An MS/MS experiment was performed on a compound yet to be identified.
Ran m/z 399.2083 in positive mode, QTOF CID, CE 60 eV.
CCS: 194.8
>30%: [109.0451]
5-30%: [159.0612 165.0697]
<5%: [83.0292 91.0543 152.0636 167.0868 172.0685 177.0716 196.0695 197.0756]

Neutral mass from [M+H]+: 399.2083 - 1.0073 = 398.2010 Da.
Q: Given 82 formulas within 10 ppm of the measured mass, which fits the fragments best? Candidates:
C16H27FN8OS -0.6 ppm, 94%
C23H27FN2O3 +1.1 ppm, 100%
C20H28F2N2O4 -1.7 ppm, 92%
C17H28FN6O2P +3.7 ppm, 95%
Fragment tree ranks C23H27FN2O3 first (+1.1 ppm, RDBE 11).
How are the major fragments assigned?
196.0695 C14H9F+, loss of C9H19N2O3
172.0685 C12H9F+, loss of C11H19N2O3
165.0697 C13H9+, loss of C10H19FN2O3
109.0451 C7H6F+, loss of C16H22N2O3; fluorobenzyl
Structural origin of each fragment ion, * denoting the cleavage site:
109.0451 *Cc1ccccc1F
It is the C23H27FN2O3 compound drawn as c1cc(CNC2CCC(=O)NC2C2CCCO2)cc(OCc2ccccc2F)c1.
